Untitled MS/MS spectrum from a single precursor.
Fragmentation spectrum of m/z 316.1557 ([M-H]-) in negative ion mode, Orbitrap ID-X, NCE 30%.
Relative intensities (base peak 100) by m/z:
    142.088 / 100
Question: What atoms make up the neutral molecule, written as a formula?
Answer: C18H23NO4
Question: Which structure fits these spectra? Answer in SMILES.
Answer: CC1CC(C(=O)O)CN(C(=O)Cc2ccc3c(c2)CCCO3)C1
